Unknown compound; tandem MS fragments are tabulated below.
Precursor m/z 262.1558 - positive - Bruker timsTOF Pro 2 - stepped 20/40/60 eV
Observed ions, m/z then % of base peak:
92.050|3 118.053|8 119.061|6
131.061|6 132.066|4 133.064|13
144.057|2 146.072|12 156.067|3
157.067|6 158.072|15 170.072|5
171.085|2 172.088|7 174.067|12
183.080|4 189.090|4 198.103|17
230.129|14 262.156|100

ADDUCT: [M+H]+
FORMULA: C14H19N3O2
SMILES: COCC1CC(OC)CN1c1nc2ccccc2[nH]1
